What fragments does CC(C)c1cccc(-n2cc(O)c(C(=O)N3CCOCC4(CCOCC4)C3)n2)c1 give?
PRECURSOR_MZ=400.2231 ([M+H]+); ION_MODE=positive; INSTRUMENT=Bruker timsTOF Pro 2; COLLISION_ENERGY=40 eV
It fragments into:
172.134 13 C9H18NO2+
229.098 100 C13H13N2O2+
272.140 5 C15H18N3O2+
400.225 2 C22H30N3O4+
CCS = 195.2
